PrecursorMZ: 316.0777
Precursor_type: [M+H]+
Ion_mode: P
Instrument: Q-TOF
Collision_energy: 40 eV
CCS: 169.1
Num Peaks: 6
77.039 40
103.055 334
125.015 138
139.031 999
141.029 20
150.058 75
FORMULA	C14H18ClNO3S
SMILES	CC1C(NC(=O)CCc2ccccc2Cl)CCS1(=O)=O
